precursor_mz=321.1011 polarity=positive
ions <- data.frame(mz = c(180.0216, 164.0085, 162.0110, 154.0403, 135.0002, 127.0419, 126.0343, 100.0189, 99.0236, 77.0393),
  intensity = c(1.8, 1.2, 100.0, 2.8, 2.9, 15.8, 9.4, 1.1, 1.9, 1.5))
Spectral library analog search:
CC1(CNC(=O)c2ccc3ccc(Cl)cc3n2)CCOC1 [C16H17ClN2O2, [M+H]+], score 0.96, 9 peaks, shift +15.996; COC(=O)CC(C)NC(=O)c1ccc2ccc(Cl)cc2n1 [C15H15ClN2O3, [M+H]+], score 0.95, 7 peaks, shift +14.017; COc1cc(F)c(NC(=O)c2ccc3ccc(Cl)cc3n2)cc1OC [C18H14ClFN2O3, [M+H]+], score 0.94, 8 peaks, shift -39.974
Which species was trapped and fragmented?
[M+H]+
What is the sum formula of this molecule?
C16H17ClN2O3
Determine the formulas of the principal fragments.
162.0110 C9H5ClN+, 127.0419 C9H5N+, 126.0343 C9H4N+
Detected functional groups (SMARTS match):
amide; alcohol; benzene ring; pyridine; aryl chloride
Identify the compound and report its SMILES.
O=C(NCC1(O)CCOCC1)c1ccc2ccc(Cl)cc2n1
Which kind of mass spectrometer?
Bruker timsTOF Pro 2
Collision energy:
60 eV
